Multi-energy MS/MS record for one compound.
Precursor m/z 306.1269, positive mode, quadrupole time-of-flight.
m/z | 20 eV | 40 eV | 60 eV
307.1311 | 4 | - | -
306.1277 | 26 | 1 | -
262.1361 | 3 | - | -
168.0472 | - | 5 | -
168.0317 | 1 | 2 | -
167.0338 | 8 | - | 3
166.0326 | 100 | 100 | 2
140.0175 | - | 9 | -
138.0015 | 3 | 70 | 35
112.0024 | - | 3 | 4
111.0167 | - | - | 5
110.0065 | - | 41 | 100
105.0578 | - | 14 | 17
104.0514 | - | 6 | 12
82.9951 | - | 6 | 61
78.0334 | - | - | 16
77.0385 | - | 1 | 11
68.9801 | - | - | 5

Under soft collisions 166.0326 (C8H8NOS+) leads; under hard collisions 110.0065 (C5H4NS+) leads.
{"adduct": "[M+H-NH3]+", "fragments": "166.0326 C8H8NOS+, 138.0015 C6H4NOS+, 110.0065 C5H4NS+, 105.0578 C7H7N+, 78.0334 C5H4N+, 77.0385 C6H5+", "formula": "C15H22N4O2S", "name": "({1-[6-(ethylsulfanyl)pyridine-3-carbonyl]piperidin-2-yl}methyl)urea", "smiles": "N(CC1CCCCN1C(=O)c1ccc(SCC)nc1)C(N)=O"}
